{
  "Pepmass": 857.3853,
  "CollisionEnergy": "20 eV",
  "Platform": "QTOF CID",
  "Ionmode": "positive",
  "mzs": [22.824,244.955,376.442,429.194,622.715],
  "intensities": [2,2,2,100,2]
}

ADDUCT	[2M+H]+
NEUTRAL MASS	428.1882
FORMULA	C22H28N4O3S
PRECURSOR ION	C44H57N8O6S2+
RDBE	11
